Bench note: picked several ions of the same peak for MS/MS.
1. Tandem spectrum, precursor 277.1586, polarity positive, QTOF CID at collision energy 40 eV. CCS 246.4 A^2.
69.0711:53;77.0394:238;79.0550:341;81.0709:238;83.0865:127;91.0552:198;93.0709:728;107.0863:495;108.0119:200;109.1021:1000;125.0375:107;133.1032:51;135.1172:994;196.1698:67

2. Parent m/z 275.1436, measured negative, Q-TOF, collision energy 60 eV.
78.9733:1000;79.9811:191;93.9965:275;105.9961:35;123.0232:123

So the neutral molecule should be 276.1513 from 277.1586 as [M+H]+, 276.1509 from 275.1436 as [M-H]-.
formula	C12H24N2O3S
fragments	from the [M-H]- precursor, 123.0232 C2H7N2O2S-; 105.9961 C2H4NO2S-; 93.9965 CH4NO2S-; 79.9811 H2NO2S-; 78.9733 HNO2S-
smiles	O=C(CC(C)C1CCCCC1)NCCS(N)(=O)=O
